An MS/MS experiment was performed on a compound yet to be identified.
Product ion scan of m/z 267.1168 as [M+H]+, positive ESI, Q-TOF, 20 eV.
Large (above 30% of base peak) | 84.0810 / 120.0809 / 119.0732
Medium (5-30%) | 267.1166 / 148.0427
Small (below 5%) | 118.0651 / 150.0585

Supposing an [M+H]+ ion, M works out to 267.1168 - 1.0073 = 266.1095 Da.
Of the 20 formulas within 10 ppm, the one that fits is C13H18N2O2S (+2.3 ppm, RDBE 6).
Which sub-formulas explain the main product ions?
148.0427 C5H10NO2S+, loss of C8H9N
120.0809 C8H10N+, loss of C5H9NO2S
119.0732 C8H9N+, loss of C5H10NO2S
84.0810 C5H10N+, loss of C8H9NO2S; tetrahydropyridinium (piperidine type)
Which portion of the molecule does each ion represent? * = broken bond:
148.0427 *S(=O)(=O)C1CCCNC1
120.0809 *N1CCc2ccccc21
119.0732 *N1CCc2ccccc21
84.0810 *C1CCCNC1
Answer: C13H18N2O2S, O=S(=O)(C1CCCNC1)N1CCc2ccccc21
